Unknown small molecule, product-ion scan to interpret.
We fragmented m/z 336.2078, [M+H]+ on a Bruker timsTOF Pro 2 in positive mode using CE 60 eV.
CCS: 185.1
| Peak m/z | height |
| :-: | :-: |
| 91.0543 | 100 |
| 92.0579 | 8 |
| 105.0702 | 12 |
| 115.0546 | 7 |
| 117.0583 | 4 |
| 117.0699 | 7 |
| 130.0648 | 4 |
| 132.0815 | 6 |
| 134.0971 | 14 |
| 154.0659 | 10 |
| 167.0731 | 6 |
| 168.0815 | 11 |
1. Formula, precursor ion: C21H26N3O+
2. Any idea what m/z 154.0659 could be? C11H8N+
3. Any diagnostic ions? 91.0543 = benzyl/tropylium
4. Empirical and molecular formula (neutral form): C21H25N3O
5. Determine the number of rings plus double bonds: 11
6. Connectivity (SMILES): C1Cc2ccccc2CN1C(=O)C1CN(Cc2ccccc2)CC1N
